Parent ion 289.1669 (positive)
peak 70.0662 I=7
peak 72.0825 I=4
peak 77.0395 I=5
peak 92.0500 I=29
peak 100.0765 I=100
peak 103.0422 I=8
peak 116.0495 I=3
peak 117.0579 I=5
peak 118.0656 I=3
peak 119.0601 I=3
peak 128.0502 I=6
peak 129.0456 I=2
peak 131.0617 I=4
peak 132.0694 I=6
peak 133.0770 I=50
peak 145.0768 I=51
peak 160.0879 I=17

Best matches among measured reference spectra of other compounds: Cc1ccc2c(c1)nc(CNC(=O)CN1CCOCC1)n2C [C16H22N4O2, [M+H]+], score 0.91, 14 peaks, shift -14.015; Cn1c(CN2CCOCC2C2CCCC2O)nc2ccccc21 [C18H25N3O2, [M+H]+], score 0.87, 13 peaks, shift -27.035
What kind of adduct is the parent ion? [M+H]+
Calculate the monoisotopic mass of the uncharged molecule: 288.1586
Anyone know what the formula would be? C15H20N4O2
Fingerprint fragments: 100.0765 = methylene-morpholinium, 77.0395 = phenyl
Ring/double-bond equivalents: 8
Any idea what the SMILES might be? Cn1c(CNC(=O)CN2CCOCC2)nc2ccccc21
Instrument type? Bruker timsTOF Pro 2
Which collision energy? 60 eV
Collision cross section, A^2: 172.4
